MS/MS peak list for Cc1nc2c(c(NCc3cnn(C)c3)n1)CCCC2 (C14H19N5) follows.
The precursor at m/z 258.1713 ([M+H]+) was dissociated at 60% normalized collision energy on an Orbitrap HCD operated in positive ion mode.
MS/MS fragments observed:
42.0339; 4
54.0338; 6
95.0603; 100 = C5H7N2+
164.1186; 18 = C9H14N3+
